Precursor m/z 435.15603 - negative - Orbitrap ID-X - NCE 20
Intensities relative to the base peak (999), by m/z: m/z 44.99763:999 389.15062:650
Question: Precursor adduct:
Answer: [M+HCOO]-
Question: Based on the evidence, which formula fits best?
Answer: C23H22N2O4
Question: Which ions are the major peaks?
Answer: 389.15062 C23H21N2O4-
Question: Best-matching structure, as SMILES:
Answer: O=C1c2ccccc2Oc2ccc(C(=O)NC(C)Cc3ccco3)cc2N1CC
Question: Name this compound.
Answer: 10-ETHYL-N-[1-(2-FURYL)-2-PROPANYL]-11-OXO-10,11-DIHYDRODIBENZO[B,F][1,4]OXAZEPINE-8-CARBOXAMIDE
